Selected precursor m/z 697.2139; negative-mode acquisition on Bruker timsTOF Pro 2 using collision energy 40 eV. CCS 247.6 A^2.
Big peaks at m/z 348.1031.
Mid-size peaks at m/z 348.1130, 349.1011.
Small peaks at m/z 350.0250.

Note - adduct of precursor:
[2M-H]-
So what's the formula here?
C16H19N3O4S
